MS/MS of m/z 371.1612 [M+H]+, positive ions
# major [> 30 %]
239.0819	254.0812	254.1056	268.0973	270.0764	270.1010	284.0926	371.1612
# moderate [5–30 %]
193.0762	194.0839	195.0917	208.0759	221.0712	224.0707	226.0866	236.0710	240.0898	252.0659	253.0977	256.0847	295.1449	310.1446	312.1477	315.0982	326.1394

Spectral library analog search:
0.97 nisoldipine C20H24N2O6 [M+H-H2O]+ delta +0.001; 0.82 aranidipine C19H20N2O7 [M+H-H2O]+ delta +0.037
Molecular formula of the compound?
C20H22N2O5
MS2 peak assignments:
284.0926 C16H14NO4+, 270.1010 C15H14N2O3+, 254.1056 C15H14N2O2+, 254.0812 C15H12NO3+, 239.0819 C14H11N2O2+
Q: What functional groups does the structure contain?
ester, methoxy, benzene ring, pyridine
SMILES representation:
COC(=O)c1c(C)nc(C)c(C(=O)OCC(C)C)c1-c1ccccc1N=O
Name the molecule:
Dehydronitrosonisoldipine
MS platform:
Orbitrap ID-X
Energy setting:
merged NCE 20/30/60
